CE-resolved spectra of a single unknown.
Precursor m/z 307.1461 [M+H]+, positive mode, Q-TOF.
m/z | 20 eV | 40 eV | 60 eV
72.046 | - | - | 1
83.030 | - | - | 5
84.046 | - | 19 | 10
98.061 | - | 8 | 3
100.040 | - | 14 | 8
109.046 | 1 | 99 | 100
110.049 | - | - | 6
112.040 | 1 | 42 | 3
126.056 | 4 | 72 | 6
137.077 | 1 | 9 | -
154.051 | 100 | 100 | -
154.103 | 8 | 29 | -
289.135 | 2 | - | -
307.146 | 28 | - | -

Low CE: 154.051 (C7H8NO3+) most intense. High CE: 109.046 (C7H6F+) most intense.
1. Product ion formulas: 154.103 C9H13FN+, 154.051 C7H8NO3+, 109.046 C7H6F+, 100.040 C4H6NO2+, 84.046 C4H6NO+
2. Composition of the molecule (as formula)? C16H19FN2O3
3. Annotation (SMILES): O=C(CCN1C(=O)CCC1=O)NCCCc1cccc(F)c1
